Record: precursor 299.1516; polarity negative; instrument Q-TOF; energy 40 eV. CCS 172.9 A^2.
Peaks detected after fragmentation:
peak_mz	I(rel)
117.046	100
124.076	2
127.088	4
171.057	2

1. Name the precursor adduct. [M-H]-
2. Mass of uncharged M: 300.1586
3. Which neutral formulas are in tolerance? C16H20N4O2 (+0.8 ppm), C9H20N10S (-1.5 ppm), C11H20F4N4O (+5.2 ppm), C15H25ClN2O2 (-5.3 ppm); 27 CHNOPSFCl formulas within 10 ppm
4. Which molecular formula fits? C16H20N4O2
5. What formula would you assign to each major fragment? 127.088 C6H11N2O-, 117.046 C7H5N2-
6. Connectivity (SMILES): CNC(=O)C1CCCN1CCC(=O)Nc1ccccc1C#N
